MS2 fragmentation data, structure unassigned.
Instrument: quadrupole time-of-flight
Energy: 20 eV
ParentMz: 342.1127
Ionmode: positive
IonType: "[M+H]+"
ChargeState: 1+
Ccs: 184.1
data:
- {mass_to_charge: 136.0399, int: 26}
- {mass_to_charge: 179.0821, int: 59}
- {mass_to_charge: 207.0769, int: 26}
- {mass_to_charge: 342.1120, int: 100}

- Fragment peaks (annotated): 207.0769 C10H11N2O3+; 179.0821 C9H11N2O2+; 136.0399 C7H6NO2+
- Anyone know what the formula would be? C14H19N3O5S
- Annotated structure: COc1ccc(C(=O)NC(C)C(=O)N2CCS(=O)(=O)CC2)cn1
